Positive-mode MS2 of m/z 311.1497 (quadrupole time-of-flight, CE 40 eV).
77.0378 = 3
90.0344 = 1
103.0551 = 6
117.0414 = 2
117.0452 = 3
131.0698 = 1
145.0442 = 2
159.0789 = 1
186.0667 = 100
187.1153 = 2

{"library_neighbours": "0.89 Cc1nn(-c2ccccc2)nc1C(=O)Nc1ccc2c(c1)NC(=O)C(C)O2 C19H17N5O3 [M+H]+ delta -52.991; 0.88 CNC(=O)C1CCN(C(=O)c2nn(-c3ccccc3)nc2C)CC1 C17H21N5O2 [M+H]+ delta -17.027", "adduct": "[M+H-CH3OH]+", "formula": "C18H22N4O3", "diagnostic_ions": "77.0378 = phenyl", "smiles": "COC(=O)C1(NC(=O)c2nn(-c3ccccc3)nc2C)CCCCC1"}
